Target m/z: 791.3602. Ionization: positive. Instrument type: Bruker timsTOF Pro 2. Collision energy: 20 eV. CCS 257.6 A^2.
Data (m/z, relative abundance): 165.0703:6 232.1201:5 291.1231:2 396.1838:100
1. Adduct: [2M+H]+
2. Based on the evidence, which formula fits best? C21H22FN5O2
3. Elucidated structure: O=C(Nc1ccn(CCc2ccncc2)n1)NC1CCCOc2cc(F)ccc21
